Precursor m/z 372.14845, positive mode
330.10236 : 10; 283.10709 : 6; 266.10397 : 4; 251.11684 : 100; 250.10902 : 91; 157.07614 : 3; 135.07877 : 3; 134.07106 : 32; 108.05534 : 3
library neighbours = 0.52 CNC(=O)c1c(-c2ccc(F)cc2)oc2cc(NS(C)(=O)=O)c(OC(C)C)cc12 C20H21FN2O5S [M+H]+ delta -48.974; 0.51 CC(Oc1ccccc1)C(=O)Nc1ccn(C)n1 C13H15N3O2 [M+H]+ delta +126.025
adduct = [M+H]+
candidate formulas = C18H21N5O2S (-1.1 ppm), C12H26ClN5O4S (+4.8 ppm), C13H16F3N9O (-4.9 ppm); 39 CHNOPSFCl formulas within 5 ppm
formula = C18H21N5O2S
fragments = 330.10236 C15H16N5O2S+, 250.10902 C14H12N5+
class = Benzene and substituted derivatives / Benzenesulfonyl compounds
smiles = Cc1ncc(-c2ccnc(Nc3ccc(S(C)(=O)=O)cc3)n2)n1C(C)C
instrument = Orbitrap ID-X
collision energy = NCE 60%
